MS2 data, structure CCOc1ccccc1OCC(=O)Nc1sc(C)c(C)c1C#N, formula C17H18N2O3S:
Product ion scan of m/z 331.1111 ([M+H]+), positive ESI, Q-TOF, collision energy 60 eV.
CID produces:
- (77.0386, 100) (C6H5+)
- (91.0540, 17) (C7H7+)
- (93.0334, 16) (C6H5O+)
- (95.0493, 26) (C6H7O+)
- (110.0370, 13) (C6H6O2+)
- (121.0290, 44) (C7H5O2+)
- (122.0363, 27) (C7H6O2+)
- (136.0219, 19) (C7H6NS+)
- (138.0377, 18) (C7H8NS+)
- (150.0374, 13) (C8H8NS+)
- (151.0347, 18) (C7H7N2S+)
- (165.0490, 13) (C8H9N2S+)
CCS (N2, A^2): 178.0
